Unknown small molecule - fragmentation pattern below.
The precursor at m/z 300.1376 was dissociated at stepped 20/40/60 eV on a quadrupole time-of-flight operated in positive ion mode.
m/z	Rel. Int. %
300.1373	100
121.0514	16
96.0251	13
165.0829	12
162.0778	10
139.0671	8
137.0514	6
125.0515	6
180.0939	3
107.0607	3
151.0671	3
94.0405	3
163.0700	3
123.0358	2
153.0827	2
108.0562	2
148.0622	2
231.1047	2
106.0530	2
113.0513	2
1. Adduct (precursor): [M+H]+
2. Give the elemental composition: C14H14FN7
3. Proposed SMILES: Fc1ccc(N2CCN(c3ccc4nncn4n3)CC2)nc1
